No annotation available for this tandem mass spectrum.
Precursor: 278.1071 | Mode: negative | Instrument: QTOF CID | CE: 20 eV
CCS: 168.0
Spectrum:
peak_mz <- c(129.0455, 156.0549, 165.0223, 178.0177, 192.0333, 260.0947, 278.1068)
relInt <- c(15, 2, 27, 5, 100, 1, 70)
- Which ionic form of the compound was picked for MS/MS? [M-H]-
- Determine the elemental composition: C14H18ClN3O
- Candidate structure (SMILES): CC(C)C(C)(O)CNc1ccc2cc(Cl)cnc2n1
- Proper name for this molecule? 1-[(6-chloro-1,8-naphthyridin-2-yl)amino]-2,3-dimethylbutan-2-ol
